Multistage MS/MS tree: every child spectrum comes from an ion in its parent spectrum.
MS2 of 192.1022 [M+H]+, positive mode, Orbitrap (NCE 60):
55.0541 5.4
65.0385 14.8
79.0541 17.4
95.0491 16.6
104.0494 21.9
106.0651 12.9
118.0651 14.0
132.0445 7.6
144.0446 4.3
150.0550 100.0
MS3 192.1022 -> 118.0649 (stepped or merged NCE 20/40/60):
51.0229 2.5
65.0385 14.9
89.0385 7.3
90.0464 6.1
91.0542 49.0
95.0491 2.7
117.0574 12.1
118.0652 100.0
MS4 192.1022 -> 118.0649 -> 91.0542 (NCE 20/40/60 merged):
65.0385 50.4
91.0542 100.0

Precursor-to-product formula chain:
C11H14NO2+ -(C3H6O2)-> C8H8N+ -(CHN)-> C7H7+
Formula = C11H13NO2
Smiles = O=C(O)c1cccc(N2CCCC2)c1
